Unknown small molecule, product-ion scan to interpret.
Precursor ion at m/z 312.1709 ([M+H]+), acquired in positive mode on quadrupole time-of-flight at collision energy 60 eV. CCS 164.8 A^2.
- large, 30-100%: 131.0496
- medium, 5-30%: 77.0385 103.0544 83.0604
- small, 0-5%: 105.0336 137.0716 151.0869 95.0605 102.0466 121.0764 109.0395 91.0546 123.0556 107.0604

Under [M+H]+, neutral M equals 312.1709 - 1.0073 = 311.1636 Da.
There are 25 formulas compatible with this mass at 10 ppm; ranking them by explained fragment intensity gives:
C18H21N3O2 +0.8 ppm, 100%
C15H22FN3O3 -2.9 ppm, 100%
C11H18FN9O +5.7 ppm, 100%
Parsimony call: C18H21N3O2 (+0.8 ppm, RDBE 10) beats C15H22FN3O3, which covers the fragments equally but needs more heteroatom kinds.
Subformula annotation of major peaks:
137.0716 C7H9N2O+, loss of C11H13NO
131.0496 C9H7O+, loss of C9H15N3O
103.0544 C8H7+, loss of C10H15N3O2
83.0604 C4H7N2+, loss of C14H15NO2
77.0385 C6H5+, loss of C12H17N3O2; phenyl
Formula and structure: C18H21N3O2; Cn1nccc1C1OCCC1CNCc1cc2ccccc2o1
